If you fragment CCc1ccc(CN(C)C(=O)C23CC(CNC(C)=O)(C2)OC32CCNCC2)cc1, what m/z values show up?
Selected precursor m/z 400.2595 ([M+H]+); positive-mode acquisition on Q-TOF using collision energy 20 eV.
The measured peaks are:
intense (>30%) | 233.1296; 251.1399; 400.2604
moderate (5-30%) | 162.1282; 382.2500; 119.0861; 150.1283; 174.0918; 371.2339; 253.1551; 148.1125
faint (<5%) | 205.1346
